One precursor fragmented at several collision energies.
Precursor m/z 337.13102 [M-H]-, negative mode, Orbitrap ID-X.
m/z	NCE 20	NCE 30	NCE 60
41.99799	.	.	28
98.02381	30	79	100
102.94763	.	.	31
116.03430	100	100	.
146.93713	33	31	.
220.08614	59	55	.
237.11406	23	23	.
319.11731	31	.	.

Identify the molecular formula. C18H18N4O3. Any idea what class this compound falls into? Organoheterocyclic compounds / Imidazopyridines. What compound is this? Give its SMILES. O=C(O)CCC(=O)N1CCc2[nH]cnc2C1c1cccc2[nH]ccc12.
